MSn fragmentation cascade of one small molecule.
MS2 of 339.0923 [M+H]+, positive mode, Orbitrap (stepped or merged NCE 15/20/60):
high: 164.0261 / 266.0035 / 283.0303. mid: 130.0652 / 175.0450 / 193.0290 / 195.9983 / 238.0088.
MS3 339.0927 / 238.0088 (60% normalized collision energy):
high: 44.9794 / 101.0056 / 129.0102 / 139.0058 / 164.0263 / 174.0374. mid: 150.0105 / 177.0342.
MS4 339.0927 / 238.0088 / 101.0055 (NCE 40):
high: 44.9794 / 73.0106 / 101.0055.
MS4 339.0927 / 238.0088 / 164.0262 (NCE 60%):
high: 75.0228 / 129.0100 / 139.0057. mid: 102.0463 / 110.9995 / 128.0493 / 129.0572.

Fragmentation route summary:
C16H20ClN2O2S+, minus C5H11NO gives C11H9ClNOS+, minus C2H2OS gives C9H7ClN+
{"formula": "C16H19ClN2O2S", "smiles": "CC(C)(C)NC(=O)CSCc1cc(-c2ccc(Cl)cc2)no1"}
